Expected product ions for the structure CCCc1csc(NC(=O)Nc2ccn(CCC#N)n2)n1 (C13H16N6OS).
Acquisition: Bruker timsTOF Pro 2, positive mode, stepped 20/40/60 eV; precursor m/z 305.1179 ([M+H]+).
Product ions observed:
143.0649/1.00;
110.0357/0.27;
305.1181/0.25;
163.0624/0.21;
114.0255/0.17;
169.0443/0.11;
137.0832/0.06;
140.0046/0.05;
84.0564/0.04;
82.0407/0.02
